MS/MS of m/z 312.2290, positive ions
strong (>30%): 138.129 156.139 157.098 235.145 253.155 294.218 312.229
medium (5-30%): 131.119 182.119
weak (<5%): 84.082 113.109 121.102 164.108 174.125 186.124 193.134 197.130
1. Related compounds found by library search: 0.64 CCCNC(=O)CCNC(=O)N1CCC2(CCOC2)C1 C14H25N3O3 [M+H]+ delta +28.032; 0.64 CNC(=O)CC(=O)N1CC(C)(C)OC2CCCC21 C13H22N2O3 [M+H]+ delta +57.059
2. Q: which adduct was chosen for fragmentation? [M+H]+
3. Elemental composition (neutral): C16H29N3O3
4. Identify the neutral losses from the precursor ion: H2O (water) to 294.218
5. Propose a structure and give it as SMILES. CCCNC(=O)CCNC(=O)N1CCC2(O)CCCCC2C1
6. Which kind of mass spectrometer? Bruker timsTOF Pro 2
7. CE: 20 eV
8. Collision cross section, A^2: 181.1
